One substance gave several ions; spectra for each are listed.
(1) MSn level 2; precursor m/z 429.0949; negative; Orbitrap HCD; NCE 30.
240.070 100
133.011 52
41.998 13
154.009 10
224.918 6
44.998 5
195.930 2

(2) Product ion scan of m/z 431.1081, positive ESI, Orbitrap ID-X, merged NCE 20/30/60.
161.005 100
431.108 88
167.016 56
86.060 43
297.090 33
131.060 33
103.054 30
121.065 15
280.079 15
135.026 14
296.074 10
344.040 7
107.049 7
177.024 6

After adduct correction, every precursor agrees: 430.1022 from 429.0949 as [M-H]-, 430.1008 from 431.1081 as [M+H]+.
1. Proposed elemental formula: C21H22N2O4S2
2. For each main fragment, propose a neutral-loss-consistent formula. from the [M+H]+ precursor, 297.090 C13H17N2O4S+, 167.016 C8H7O2S+, 161.005 C9H5OS+, 103.054 C8H7+, 86.060 C4H8NO+
3. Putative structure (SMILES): O=C(NCCc1ccc(S(=O)(=O)N2CCOCC2)cc1)c1cc2ccccc2s1
